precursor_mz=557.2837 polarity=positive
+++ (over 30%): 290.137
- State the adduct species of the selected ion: [2M+Na]+
- Top-ranked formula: C14H21NO4
- Instrument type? Bruker timsTOF Pro 2
- Energy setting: stepped 20/40/60 eV
- Collision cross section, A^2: 232.0
